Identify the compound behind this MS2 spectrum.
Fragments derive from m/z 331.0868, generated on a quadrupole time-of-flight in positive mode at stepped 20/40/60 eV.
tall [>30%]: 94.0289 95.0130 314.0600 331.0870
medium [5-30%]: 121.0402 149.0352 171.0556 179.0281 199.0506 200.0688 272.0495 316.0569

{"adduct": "[M+H]+", "formula": "C15H14N4O3S", "smiles": "COc1ccc(-n2c(SCC(N)=O)nnc2-c2ccco2)cc1"}
